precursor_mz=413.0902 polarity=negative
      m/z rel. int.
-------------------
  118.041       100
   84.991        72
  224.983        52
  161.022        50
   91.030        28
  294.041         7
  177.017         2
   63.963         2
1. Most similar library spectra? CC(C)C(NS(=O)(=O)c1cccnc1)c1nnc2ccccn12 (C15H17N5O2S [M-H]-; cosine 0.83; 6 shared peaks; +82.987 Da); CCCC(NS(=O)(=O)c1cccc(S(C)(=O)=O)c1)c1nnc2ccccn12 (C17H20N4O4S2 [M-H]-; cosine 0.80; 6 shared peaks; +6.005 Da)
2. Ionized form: [M-H]-
3. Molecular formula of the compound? C17H17F3N4O3S
4. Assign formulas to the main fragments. 294.041 C11H11F3NO3S-, 224.983 C7H4F3O3S-, 161.022 C7H4F3O-, 118.041 C6H4N3-, 84.991 CF3O-
5. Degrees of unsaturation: 10
6. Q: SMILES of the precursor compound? FC(F)(F)Oc1ccc(S(=O)(=O)NC(CCC)c2nnc3ccccn23)cc1
7. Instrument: Bruker timsTOF Pro 2
8. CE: 60 eV
9. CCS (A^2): 186.9
